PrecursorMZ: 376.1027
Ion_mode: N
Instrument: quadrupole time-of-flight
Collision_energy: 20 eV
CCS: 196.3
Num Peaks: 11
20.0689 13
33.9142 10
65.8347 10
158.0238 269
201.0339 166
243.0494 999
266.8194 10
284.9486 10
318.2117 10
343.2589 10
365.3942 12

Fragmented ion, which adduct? [M-H]-
Enter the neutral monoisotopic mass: 377.1100
Candidate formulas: C17H14F3N5O2 (0.0 ppm), C17H20ClN5OS (+6.0 ppm), C14H24ClF3NO3P (-9.2 ppm); 116 CHNOPSFCl formulas within 10 ppm
Which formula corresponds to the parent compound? C17H14F3N5O2
Which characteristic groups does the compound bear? amide; methoxy; benzene ring; pyrazole; trifluoromethyl
Assigned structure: COc1ccc(-n2ncc(C(=O)Nc3cccc(C)c3)c2C(F)(F)F)nn1
